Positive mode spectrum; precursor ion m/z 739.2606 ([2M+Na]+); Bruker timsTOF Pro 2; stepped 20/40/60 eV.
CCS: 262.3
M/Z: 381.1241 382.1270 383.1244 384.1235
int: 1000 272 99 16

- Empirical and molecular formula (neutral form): C19H22N2O3S
- Main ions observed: 381.1241 C19H22N2NaO3S+
